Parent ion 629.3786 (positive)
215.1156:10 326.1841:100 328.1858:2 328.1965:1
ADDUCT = [2M+Na]+
FORMULA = C17H25N3O2
SMILES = c1cc(CN(CC)C(C)=O)cc(NC(=O)C2CCCCN2)c1
NAME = (2S)-N-{3-[(N-ethylacetamido)methyl]phenyl}piperidine-2-carboxamide
INSTRUMENT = Bruker timsTOF Pro 2
COLLISION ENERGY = stepped 20/40/60 eV
CCS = 249.0
